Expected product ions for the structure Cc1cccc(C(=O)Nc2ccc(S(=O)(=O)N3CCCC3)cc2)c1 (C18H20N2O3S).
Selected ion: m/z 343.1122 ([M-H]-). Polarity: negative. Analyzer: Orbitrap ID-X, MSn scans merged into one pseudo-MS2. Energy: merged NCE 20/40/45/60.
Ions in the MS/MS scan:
343.1111 = 100
209.0841 = 83
134.0248 = 43
122.0246 = 40
94.0298 = 39
225.0794 = 34
41.9984 = 25
92.0505 = 22
90.0349 = 14
78.0349 = 11
106.0300 = 9
118.0298 = 9
212.0714 = 6
41.0031 = 6
68.0141 = 5
50.0035 = 4
